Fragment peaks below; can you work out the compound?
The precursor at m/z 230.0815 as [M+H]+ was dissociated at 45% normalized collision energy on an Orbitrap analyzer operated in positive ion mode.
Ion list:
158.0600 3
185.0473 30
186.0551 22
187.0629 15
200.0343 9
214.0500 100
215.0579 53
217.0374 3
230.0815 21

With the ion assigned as [M+H]+, the free molecule has mass 230.0815 - 1.0073 = 229.0742.
With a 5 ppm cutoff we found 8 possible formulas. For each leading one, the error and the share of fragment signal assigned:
C5H13ClFN5O2 +0.2 ppm, 97%
C13H11NO3 +1.4 ppm, 99%
C6H11N7OS -1.6 ppm, 0%
C11H13F2NS +2.4 ppm, 69%
C7H17Cl2N3O -2.8 ppm, 0%
Equal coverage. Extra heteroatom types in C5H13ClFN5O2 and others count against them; C13H11NO3 stands (+1.4 ppm, RDBE 9).
Fragment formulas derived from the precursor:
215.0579 C12H9NO3+, loss of a methyl radical (CH3)
214.0500 C12H8NO3+, loss of CH4
200.0343 C11H6NO3+, loss of C2H6
187.0629 C11H9NO2+, loss of C2H3O
186.0551 C11H8NO2+, loss of C2H4O
185.0473 C11H7NO2+, loss of C2H5O
Likely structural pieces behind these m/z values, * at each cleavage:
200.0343 *Oc1ccc2nc3occc3c(O*)c2c1
These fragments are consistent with Pteleine, C13H11NO3 (COc1ccc2nc3occc3c(OC)c2c1).
